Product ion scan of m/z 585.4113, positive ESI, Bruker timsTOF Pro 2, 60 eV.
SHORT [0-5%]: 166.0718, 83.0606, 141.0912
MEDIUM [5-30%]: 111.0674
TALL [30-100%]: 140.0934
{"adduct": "[2M+H]+", "formula": "C14H24N6O", "smiles": "CC1CCCC(C)C1NC(=O)NCc1nnnn1C1CC1"}
